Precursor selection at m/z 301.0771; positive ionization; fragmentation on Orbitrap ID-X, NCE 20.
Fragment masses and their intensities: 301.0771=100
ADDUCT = [M+H]+
CANDIDATE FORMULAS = C13H17ClN2O2S (-0.3 ppm), C10H20O6S2 (-1.0 ppm), C11H13FN4O3S (+1.9 ppm), C10H12N4O7 (-2.6 ppm); 28 CHNOPSFCl formulas within 5 ppm
FORMULA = C13H17ClN2O2S
